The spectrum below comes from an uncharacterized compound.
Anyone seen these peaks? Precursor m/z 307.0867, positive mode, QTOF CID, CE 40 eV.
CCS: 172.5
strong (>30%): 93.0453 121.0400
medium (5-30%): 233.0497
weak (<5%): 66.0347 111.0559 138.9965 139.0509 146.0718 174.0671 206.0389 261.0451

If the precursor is [M+H]+, then M = 307.0867 - 1.0073 = 306.0794 Da.
Within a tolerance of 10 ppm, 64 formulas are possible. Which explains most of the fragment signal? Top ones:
C13H14N4O3S +2.5 ppm, 100%
C11H19N2O4PS -2.9 ppm, 100%
C12H19ClN2O3S -3.5 ppm, 100%
C9H13F2N6O2P -3.7 ppm, 100%
C12H16ClFN2O4 +3.8 ppm, 100%
Result: C13H14N4O3S (+2.5 ppm, RDBE 9). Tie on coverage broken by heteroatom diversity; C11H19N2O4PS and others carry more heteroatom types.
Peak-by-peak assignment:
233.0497 C10H9N4OS+, loss of C3H6O2
121.0400 C6H5N2O+, loss of C7H10N2O2S
93.0453 C5H5N2+, loss of C8H10N2O3S
Here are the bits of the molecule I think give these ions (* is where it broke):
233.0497 *Cc1csc(NC(=O)c2cnc(C)cn2)n1
121.0400 *C(=O)c1cnc(C)cn1
93.0453 *c1cnc(C)cn1
Candidate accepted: n1cc(C(=O)Nc2nc(CC(=O)OCC)cs2)ncc1C, C13H14N4O3S.
